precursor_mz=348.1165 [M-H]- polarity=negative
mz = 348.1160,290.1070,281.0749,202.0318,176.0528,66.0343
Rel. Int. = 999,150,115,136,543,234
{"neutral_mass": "349.1249", "formula": "C20H19N3OS", "groups": "amide, benzene ring, indole, thiophene", "smiles": "Cn1ccc2cc(NC(=O)CC(c3ccsc3)n3cccc3)ccc21", "instrument": "Orbitrap ID-X", "collision_energy": "20% (normalized)"}
